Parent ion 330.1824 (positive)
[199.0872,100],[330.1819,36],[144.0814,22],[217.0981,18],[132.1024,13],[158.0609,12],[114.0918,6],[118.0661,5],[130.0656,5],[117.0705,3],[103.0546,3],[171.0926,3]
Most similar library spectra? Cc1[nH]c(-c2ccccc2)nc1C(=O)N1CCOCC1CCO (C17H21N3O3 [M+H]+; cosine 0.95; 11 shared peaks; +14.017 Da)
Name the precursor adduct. [M+H]+
Formula: C18H23N3O3
Major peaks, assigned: 199.0872 C12H11N2O+; 132.1024 C6H14NO2+; 114.0918 C6H12NO+
Compound: [(2S,4R)-4-methoxy-1-[5-methyl-2-(3-methylphenyl)-1H-imidazole-4-carbonyl]pyrrolidin-2-yl]methanol
Q: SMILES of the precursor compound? COC1CC(CO)N(C(=O)c2nc(-c3cccc(C)c3)[nH]c2C)C1
Instrument: Bruker timsTOF Pro 2
Energy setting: stepped 20/40/60 eV
